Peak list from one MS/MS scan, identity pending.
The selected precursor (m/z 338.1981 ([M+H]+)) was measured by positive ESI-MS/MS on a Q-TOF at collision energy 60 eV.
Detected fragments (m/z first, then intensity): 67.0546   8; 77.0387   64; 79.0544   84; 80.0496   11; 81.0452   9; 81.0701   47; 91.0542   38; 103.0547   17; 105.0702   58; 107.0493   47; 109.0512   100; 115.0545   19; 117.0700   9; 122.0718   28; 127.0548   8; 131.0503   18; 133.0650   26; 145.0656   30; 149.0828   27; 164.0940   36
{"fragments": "164.0940 C7H10N5+, 145.0656 C10H9O+, 107.0493 C7H7O+, 105.0702 C8H9+, 91.0542 C7H7+, 81.0701 C6H9+, 79.0544 C6H7+, 77.0387 C6H5+", "formula": "C19H23N5O", "groups": "aniline nitrogen, benzene ring, pyrimidine", "smiles": "Cc1cc(N(C)C2CC(Oc3ccccc3)C2(C)C)n2ncnc2n1", "name": "N-(2,2-dimethyl-3-phenoxycyclobutyl)-N,5-dimethyl-[1,2,4]triazolo[1,5-a]pyrimidin-7-amine"}
